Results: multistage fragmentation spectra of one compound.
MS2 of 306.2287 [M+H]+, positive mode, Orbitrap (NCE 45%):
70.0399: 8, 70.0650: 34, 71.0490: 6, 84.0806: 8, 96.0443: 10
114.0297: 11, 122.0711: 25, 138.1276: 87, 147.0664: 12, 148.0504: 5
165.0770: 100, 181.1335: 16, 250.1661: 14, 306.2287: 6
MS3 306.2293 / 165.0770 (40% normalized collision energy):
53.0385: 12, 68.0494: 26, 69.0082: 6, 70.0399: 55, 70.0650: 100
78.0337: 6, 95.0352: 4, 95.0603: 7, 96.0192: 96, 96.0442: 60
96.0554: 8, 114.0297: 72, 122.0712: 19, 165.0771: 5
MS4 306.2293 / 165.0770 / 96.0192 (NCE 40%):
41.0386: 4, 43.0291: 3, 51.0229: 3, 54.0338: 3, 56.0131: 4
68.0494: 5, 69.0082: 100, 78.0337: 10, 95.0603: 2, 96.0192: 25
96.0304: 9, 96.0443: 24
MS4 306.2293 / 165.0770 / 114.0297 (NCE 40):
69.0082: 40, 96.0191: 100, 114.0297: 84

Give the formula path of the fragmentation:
C16H28N5O+, minus C9H19N gives C7H9N4O+, minus C4H7N gives C3H2N3O+
{"formula": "C16H27N5O", "smiles": "CC(C)(C)n1cnc(C(=O)NC2CC(N3CCCCC3)C2)n1"}
